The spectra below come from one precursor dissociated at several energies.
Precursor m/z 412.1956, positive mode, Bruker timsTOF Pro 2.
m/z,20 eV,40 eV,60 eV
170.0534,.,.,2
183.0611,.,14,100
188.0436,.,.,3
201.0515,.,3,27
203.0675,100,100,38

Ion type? [M+H]+
Give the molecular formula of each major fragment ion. 203.0675 C13H9F2+, 201.0515 C13H7F2+
Suggest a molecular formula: C22H23F2N5O
SMILES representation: O=C(CCn1cncn1)N1CCN(C(c2ccc(F)cc2)c2ccc(F)cc2)CC1
